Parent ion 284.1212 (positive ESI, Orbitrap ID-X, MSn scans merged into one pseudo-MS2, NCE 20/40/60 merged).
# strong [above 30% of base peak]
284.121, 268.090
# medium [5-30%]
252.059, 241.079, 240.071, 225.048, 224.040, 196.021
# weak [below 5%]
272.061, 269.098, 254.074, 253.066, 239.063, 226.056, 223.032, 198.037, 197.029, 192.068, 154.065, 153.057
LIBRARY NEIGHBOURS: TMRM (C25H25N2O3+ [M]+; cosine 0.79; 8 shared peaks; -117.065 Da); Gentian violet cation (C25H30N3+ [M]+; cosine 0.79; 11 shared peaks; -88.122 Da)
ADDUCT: [M]+
FORMULA: C16H18N3S+
FRAGMENTS: 268.090 C15H14N3S+; 241.079 C14H13N2S+; 240.071 C14H12N2S+; 225.048 C13H9N2S+; 224.040 C13H8N2S+
CLASS: Benzothiazines
NAME: 3-N,3-N,7-N,7-N-tetramethylphenothiazin-5-ium-3,7-diamine
SMILES: CN(C)c1ccc2nc3ccc(=[N+](C)C)cc-3sc2c1
